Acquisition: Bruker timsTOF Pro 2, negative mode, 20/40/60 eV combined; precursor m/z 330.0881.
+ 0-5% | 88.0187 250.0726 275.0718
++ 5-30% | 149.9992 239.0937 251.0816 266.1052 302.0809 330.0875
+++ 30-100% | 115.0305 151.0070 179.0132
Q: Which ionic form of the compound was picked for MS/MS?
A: [M-H]-
Q: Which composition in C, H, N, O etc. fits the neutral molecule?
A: C14H14ClN7O
Q: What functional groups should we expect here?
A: amide; benzene ring; pyrazole; aryl chloride
Q: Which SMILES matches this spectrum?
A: Cc1nn(C)c(C)c1NC(=O)c1ccc(-n2cnnn2)cc1Cl
